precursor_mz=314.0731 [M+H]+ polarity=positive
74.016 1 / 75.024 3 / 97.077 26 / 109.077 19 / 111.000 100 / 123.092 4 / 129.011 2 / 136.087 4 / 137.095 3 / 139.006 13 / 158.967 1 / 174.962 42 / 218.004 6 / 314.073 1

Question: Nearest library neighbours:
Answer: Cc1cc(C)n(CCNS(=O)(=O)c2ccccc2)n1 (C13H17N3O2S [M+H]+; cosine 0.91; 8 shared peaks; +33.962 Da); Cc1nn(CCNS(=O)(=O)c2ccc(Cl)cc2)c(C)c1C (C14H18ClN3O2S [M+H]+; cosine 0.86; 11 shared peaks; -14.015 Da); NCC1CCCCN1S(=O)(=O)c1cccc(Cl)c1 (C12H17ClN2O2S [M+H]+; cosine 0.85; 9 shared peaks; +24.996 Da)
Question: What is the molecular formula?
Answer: C13H16ClN3O2S
Question: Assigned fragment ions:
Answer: 218.004 C8H9ClNO2S+; 174.962 C6H4ClO2S+; 111.000 C6H4Cl+; 109.077 C6H9N2+; 97.077 C5H9N2+
Question: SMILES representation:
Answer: Cc1cc(C)n(CCNS(=O)(=O)c2ccc(Cl)cc2)n1
Question: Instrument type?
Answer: Bruker timsTOF Pro 2
Question: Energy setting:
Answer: 40 eV
Question: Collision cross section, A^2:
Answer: 167.9
